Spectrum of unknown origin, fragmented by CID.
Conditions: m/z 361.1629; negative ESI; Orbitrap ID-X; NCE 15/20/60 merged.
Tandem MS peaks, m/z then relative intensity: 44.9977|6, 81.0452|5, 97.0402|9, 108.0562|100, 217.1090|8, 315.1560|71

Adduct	[M+HCOO]-
Formula	C15H20N6O2
Rdbe	9
Groups	urea, pyrazole, pyrimidine
Smiles	Cc1ncc(NC(=O)NC2CCCC2Oc2cnn(C)c2)cn1
